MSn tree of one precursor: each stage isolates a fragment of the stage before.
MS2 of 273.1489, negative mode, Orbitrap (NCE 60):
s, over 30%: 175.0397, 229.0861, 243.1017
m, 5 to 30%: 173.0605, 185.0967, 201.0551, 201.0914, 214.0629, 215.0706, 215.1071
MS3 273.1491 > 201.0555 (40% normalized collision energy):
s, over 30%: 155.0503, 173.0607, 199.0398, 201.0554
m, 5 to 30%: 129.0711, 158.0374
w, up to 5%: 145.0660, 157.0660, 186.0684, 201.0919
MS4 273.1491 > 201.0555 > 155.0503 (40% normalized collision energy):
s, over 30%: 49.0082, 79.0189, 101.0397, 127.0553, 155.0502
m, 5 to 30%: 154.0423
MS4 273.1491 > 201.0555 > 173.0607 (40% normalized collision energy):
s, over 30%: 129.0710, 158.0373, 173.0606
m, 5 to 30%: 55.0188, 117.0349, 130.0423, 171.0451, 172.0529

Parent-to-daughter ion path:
C17H21O3- -(C5H12)-> C12H9O3- -(CH2O2)-> C11H7O-
C17H21O3- -(C5H12)-> C12H9O3- -(CO)-> C11H9O2-
{"adduct": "[M-H]-", "formula": "C17H22O3", "class": "Organooxygen compounds / Carbonyl compounds", "smiles": "CCC(C)C=C(C)C=Cc1cc(O)c(C)c(O)c1C=O"}
